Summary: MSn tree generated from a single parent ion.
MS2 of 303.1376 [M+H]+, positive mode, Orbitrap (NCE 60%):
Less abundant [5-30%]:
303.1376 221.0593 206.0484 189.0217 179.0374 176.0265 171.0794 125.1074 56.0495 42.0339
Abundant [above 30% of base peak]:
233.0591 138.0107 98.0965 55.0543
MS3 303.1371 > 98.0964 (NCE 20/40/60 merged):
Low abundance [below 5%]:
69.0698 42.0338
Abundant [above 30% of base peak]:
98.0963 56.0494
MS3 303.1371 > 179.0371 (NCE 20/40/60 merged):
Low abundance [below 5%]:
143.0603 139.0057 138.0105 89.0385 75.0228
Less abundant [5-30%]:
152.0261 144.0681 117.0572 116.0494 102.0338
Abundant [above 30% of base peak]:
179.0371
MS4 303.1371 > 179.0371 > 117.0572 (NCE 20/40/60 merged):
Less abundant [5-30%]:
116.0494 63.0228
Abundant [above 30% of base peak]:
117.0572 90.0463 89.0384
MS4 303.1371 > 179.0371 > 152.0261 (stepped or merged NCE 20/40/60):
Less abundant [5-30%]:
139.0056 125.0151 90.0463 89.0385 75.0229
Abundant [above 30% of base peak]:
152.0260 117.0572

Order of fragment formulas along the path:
C16H20ClN4+ -(C10H8ClN3)-> C6H12N+
{"formula": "C16H19ClN4", "smiles": "Cc1nnc(-c2cccc(Cl)c2)nc1N1CCC(C)CC1"}
